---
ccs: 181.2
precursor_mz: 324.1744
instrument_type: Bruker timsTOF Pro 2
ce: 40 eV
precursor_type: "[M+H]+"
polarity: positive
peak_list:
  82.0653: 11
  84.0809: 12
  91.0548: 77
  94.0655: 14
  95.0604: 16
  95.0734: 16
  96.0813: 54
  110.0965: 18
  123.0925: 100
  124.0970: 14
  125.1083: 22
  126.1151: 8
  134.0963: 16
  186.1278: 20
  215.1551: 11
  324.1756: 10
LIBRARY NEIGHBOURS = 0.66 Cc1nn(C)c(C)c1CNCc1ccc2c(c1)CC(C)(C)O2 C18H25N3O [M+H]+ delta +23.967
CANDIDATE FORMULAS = C14H19F2N7 (+0.4 ppm), C16H25N3O2S (+1.2 ppm), C13H23F6NO (-3.9 ppm), C21H22FNO (-4.4 ppm); 27 CHNOPSFCl formulas within 10 ppm
FORMULA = C16H25N3O2S
FRAGMENTS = 125.1083 C7H13N2+, 123.0925 C7H11N2+, 110.0965 C7H12N+, 96.0813 C6H10N+, 91.0548 C7H7+
GROUPS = secondary amine, tertiary amine, sulfonamide, benzene ring, piperidine, pyrrolidine
SMILES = c1(CN(C)C)ccc(S(=O)(=O)N2CCCC3CNCC32)cc1
